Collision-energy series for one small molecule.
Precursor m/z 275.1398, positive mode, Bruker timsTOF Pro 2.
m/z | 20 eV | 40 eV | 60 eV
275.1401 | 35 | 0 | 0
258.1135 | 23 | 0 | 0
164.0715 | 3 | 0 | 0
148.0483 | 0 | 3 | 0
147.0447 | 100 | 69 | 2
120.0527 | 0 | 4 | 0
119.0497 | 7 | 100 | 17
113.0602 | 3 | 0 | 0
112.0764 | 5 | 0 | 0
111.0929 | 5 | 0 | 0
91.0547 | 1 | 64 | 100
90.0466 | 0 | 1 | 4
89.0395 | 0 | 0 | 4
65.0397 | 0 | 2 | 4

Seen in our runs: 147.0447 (C9H7O2+) tops the low-energy scan, 91.0547 (C7H7+) tops the high-energy scan.
ADDUCT	[M+H]+
FORMULA	C15H18N2O3
SMILES	CC1NC(=O)CCC1NC(=O)c1ccc2c(c1)COC2
